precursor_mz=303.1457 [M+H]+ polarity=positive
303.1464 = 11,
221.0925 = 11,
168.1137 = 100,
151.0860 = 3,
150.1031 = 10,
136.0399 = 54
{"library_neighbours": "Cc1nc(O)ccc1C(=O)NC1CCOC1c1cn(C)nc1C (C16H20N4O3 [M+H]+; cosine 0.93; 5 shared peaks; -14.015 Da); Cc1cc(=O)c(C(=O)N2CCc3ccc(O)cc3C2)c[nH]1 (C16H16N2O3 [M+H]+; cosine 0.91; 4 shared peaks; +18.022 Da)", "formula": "C15H18N4O3", "precursor_ion": "C15H19N4O3+", "smiles": "Cc1nc(O)ccc1C(=O)NC1CCOC1c1cnn(C)c1", "instrument": "Bruker timsTOF Pro 2", "collision_energy": "20 eV", "ccs": "177.4"}
